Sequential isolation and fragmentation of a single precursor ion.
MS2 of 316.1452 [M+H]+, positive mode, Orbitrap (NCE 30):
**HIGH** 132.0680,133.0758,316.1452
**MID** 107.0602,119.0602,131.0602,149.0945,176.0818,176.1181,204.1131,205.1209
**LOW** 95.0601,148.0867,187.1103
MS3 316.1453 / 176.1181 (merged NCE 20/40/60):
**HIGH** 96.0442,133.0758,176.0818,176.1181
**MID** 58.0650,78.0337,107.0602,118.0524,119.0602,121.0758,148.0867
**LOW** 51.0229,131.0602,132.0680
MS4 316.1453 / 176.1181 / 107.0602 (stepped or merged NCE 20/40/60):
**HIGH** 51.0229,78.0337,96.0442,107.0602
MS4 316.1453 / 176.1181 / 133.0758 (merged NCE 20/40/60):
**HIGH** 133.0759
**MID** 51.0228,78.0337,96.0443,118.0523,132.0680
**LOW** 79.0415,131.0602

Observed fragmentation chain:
C17H19FN3O2+, minus C7H5FO2 gives C10H14N3+, minus C4H7N gives C6H7N2+
C17H19FN3O2+, minus C7H5FO2 gives C10H14N3+, minus C2H5N gives C8H9N2+
FORMULA: C17H18FN3O2
SMILES: c1ccnc(N2CC(NC(=O)C(C)Oc3ccccc3F)C2)c1
NAME: 2-(2-fluorophenoxy)-N-[1-(pyridin-2-yl)azetidin-3-yl]propanamide
